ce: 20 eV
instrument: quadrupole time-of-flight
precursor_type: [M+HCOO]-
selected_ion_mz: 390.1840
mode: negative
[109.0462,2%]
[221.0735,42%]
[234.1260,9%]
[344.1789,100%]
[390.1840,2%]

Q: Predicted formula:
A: C19H24FN3O2
Q: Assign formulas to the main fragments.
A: 344.1789 C19H23FN3O2-; 221.0735 C11H10FN2O2-
Q: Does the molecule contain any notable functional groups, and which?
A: amide, urea, benzene ring, pyrrolidine, aryl fluoride
Q: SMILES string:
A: O=C(Cc1cccc(F)c1)NCCNC(=O)N1CC2CC=CCC2C1
